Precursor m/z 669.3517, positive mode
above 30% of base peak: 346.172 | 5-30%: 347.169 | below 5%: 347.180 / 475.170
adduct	[2M+Na]+
neutral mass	323.1809
formula	C17H23F2N3O
rdbe	7
instrument	Bruker timsTOF Pro 2
collision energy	20 eV
ccs	255.0
